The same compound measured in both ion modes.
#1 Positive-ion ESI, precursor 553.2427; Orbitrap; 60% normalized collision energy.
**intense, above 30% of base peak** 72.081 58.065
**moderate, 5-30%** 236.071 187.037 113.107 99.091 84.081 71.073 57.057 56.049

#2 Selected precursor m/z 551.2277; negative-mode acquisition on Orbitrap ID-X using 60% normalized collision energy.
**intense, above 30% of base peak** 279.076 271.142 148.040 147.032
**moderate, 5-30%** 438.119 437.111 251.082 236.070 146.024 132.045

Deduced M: 552.2354 from 553.2427 as [M+H]+, 552.2350 from 551.2277 as [M-H]-.
{"formula": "C30H31F3N4O3", "fragments": "from the [M+H]+ precursor, 187.037 C9H6F3O+; 99.091 C5H11N2+; 72.081 C4H10N+; 58.065 C3H8N+; 56.049 C3H6N+", "class": "Benzene and substituted derivatives / Anilides", "name": "DDR1-IN-1", "smiles": "CCN1CCN(Cc2ccc(C(=O)Nc3ccc(C)c(Oc4ccc5c(c4)CC(=O)N5)c3)cc2C(F)(F)F)CC1"}
